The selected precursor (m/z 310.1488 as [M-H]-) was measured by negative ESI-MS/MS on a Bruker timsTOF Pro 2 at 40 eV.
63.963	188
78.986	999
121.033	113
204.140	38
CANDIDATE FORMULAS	C14H19F2N5O (+1.0 ppm), C16H25NO3S (+1.8 ppm), C9H19F6N5 (+5.2 ppm); 24 CHNOPSFCl formulas within 10 ppm
FORMULA	C16H25NO3S
SMILES	CCCS(=O)(=O)CC(=O)NCC(C)(C)Cc1ccccc1
NAME	N-(2,2-dimethyl-3-phenylpropyl)-2-(propane-1-sulfonyl)acetamide
